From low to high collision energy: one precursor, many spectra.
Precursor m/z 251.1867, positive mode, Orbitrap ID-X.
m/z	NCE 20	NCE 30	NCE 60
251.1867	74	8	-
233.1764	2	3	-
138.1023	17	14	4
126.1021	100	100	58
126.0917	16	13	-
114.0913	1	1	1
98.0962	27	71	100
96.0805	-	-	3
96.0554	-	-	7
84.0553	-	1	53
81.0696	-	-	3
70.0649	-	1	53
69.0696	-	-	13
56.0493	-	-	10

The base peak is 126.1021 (C6H12N3+) when the collision energy is low and 98.0962 (C6H12N+) when it is high.
adduct	[M+H]+
formula	C13H22N4O
smiles	CC(C)c1cc(NC(=O)C2(C)CCCNC2)n[nH]1
